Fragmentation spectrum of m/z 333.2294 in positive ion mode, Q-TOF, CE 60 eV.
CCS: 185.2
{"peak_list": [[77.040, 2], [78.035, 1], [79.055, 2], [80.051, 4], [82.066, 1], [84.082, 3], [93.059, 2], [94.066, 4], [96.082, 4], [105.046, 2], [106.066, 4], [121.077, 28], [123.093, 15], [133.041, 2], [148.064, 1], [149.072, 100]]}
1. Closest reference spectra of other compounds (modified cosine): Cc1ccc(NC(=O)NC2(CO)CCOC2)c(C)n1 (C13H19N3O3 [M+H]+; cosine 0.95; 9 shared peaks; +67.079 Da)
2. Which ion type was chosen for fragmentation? [M+H]+
3. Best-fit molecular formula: C18H28N4O2
4. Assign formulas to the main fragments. 149.072 C8H9N2O+, 123.093 C7H11N2+, 121.077 C7H9N2+
5. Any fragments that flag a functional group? 84.082 = tetrahydropyridinium (piperidine type)
6. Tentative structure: Cc1ccc(NC(=O)NC2CCN(C(=O)CC(C)C)CC2)c(C)n1
